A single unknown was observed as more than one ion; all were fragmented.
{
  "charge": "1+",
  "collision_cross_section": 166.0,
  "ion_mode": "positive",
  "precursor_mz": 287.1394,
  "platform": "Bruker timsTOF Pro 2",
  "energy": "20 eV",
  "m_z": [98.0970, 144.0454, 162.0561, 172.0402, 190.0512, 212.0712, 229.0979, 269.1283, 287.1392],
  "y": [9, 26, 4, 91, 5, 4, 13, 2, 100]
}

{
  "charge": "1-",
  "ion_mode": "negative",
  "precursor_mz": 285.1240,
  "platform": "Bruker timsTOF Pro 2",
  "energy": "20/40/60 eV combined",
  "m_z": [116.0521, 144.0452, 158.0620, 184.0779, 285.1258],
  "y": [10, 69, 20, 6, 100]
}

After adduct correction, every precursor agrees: 286.1321 from 287.1394 as [M+H]+, 286.1313 from 285.1240 as [M-H]-.
1. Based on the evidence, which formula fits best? C16H18N2O3
2. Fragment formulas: from the [M+H]+ precursor, 229.0979 C13H13N2O2+, 212.0712 C13H10NO2+, 172.0402 C10H6NO2+, 144.0454 C9H6NO+, 98.0970 C6H12N+
3. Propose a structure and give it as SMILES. CC1CN(C(=O)c2cc3ccccc3c(=O)[nH]2)CC(C)O1
